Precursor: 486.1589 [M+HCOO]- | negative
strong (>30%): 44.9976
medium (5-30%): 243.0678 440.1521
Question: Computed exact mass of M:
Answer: 441.1601
Question: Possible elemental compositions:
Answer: C27H24ClN3O (-0.2 ppm), C13H27ClF3N5O6 (+1.1 ppm), C25H20FN5O2 (+1.3 ppm), C18H32ClNO7S (+4.3 ppm), C24H24FNO6 (+4.4 ppm); 100 CHNOPSFCl formulas within 5 ppm
Question: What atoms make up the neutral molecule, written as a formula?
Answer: C25H20FN5O2
Question: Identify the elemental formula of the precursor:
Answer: C26H21FN5O4-
Question: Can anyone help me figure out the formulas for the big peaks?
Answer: 440.1521 C25H19FN5O2-
Question: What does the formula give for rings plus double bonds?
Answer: 18
Question: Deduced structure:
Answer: O=C(NCCn1ncc2c(=O)n(Cc3ccc(F)cc3)cnc21)c1cccc2ccccc12
Question: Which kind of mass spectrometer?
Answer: Orbitrap ID-X
Question: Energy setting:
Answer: 15% (normalized)
